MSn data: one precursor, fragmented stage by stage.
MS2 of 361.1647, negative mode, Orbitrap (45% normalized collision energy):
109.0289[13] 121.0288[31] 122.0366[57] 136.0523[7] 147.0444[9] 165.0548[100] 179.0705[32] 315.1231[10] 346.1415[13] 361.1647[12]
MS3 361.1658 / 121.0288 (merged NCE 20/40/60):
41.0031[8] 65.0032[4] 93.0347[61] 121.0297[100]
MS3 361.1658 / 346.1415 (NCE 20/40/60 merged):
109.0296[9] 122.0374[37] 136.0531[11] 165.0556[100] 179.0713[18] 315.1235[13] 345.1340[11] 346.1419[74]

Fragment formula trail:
C20H25O6-, minus C13H20O4 gives C7H5O2-
C20H25O6-, minus CH3 gives C19H22O6-
{"adduct": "[M-H]-", "formula": "C20H26O6", "np_class": "Shikimates and Phenylpropanoids; Lignans; Dibenzylbutane lignans", "smiles": "COc1cc(CC(CO)C(CO)Cc2ccc(O)c(OC)c2)ccc1O", "name": "Secoisolariciresinol", "reported_from": "Vitis vinifera, Taxus wallichiana, Solanum lycopersicum, Rubia yunnanensis and others"}
